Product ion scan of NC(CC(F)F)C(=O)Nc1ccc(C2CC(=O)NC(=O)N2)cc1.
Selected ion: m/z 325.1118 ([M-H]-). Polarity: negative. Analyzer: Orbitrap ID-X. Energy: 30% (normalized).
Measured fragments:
low abundance, 0-5%:
199.0867 [C12H11N2O-],204.0771 [C10H10N3O2-]
less abundant, 5-30%:
41.9981 [CNO-],161.0713 [C9H9N2O-],214.0979 [C12H12N3O-],282.1052 [C13H14F2N3O2-],285.0987 [C14H13N4O3-],325.1111 [C14H15F2N4O3-]
abundant, 30-100%:
242.0928 [C13H12N3O2-],262.0989 [C13H13FN3O2-],305.1050 [C14H14FN4O3-]
